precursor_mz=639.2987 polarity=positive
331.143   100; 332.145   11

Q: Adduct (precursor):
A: [2M+Na]+
Q: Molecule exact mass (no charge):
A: 308.1536
Q: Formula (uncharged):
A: C16H21FN2O3
Q: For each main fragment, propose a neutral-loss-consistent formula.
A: 331.143 C16H21FN2NaO3+
Q: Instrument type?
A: Bruker timsTOF Pro 2
Q: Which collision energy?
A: 40 eV
Q: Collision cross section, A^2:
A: 241.1
